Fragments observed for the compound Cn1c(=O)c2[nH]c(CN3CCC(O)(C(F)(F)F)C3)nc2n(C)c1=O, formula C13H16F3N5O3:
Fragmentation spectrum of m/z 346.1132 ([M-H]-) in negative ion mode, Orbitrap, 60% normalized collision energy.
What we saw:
[68.995]=45 CF3-|[136.052]=9|[177.042]=46 C7H5N4O2-|[178.050]=28|[192.065]=100|[193.073]=66 C8H9N4O2-|[224.055]=9|[276.111]=9 C12H14N5O3-
